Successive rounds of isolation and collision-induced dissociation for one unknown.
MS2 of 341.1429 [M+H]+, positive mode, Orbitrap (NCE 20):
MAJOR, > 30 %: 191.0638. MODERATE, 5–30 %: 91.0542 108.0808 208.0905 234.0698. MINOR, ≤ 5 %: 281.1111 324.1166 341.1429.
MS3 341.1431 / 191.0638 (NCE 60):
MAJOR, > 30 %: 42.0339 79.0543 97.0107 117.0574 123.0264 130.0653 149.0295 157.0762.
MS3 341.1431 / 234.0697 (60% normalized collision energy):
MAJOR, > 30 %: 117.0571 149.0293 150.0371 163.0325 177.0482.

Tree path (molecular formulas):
C18H21N4OS+, minus C8H10N2O gives C10H11N2S+
C18H21N4OS+, minus C7H9N gives C11H12N3OS+
Q: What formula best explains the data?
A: C18H20N4OS
Q: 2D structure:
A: Cn1cc(-c2ccc(CCNC(=O)NCc3ccccc3)s2)cn1
